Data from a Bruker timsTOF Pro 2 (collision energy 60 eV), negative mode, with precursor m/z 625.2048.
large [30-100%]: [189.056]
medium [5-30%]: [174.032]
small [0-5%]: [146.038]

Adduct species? [2M-H]-. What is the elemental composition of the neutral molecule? C16H15N3O4. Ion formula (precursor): C32H29N6O8-. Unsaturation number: 11. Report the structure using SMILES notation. COc1ccc2c(CC(=O)NCc3cc[nH]n3)cc(=O)oc2c1.
